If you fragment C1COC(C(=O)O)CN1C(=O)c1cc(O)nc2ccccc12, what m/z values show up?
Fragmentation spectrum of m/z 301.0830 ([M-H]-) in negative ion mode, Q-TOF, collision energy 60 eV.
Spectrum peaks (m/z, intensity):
productMz = np.array([116.050,141.046,142.029,143.036,144.045,169.040,183.056])
relInt = np.array([20,4,2,4,10,100,23])
CCS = 184.8
